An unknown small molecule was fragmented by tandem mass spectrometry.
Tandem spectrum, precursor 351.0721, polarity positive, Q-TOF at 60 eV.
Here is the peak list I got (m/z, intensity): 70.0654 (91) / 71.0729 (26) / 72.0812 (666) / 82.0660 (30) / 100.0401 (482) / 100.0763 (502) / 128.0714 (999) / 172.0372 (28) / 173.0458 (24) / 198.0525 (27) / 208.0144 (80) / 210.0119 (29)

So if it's [M+H]+, the molecule itself is 351.0721 - 1.0073 = 350.0648 Da.
Accurate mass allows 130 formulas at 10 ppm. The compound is C14H14ClF3N2O3 (+0.9 ppm, 7 rings plus double bonds).
Reading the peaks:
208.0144 C8H6ClF3N+, loss of C6H9NO3
128.0714 C6H10NO2+, loss of C8H5ClF3NO
100.0763 C5H10NO+, loss of C9H5ClF3NO2
100.0401 C4H6NO2+, loss of C10H9ClF3NO
72.0812 C4H10N+, loss of C10H5ClF3NO3
70.0654 C4H8N+, loss of C10H7ClF3NO3
Assign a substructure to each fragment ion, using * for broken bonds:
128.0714 *CN(C)C1CCOC1=O
100.0401 *N(*)C1CCOC1=O
Verdict: CN(CC(=O)Nc1ccc(Cl)c(C(F)(F)F)c1)C1CCOC1=O (formula C14H14ClF3N2O3).
No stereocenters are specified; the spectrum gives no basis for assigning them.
